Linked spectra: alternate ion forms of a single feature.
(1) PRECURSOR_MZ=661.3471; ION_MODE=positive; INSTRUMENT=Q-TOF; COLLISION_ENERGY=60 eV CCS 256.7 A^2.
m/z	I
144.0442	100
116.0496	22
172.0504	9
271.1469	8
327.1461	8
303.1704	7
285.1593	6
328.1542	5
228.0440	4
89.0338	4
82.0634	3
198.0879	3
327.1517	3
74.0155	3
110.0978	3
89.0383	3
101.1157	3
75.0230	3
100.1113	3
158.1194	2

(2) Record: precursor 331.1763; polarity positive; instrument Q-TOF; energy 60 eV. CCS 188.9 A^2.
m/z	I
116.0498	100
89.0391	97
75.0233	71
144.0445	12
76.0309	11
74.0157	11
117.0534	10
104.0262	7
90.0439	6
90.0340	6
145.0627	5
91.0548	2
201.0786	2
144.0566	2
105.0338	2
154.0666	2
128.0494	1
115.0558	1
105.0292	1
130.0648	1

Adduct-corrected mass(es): 330.1699 from 661.3471 as [2M+H]+; 330.1690 from 331.1763 as [M+H]+.
Molecular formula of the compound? C17H22N4O3
Determine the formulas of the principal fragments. from the [2M+H]+ precursor, 144.0442 C9H6NO+, 116.0496 C8H6N+
Molecular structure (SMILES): C1(COC)CN(C(=O)c2cccc(-n3ccnn3)c2)CC(C)(C)O1
